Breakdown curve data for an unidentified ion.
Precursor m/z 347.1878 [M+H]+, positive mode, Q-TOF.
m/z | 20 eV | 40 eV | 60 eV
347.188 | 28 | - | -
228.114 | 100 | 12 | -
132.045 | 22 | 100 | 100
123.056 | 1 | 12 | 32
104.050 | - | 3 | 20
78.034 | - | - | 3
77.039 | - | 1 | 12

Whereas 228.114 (C13H14N3O+) is the most intense fragment under gentle conditions, 132.045 (C8H6NO+) prevails under harsh ones.
1. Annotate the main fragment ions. 228.114 C13H14N3O+; 132.045 C8H6NO+; 123.056 C6H7N2O+; 104.050 C7H6N+; 77.039 C6H5+
2. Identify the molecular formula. C21H22N4O
3. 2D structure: Cc1cc(C(=O)Nc2ccccc2CN2CCc3ccccc32)n(C)n1
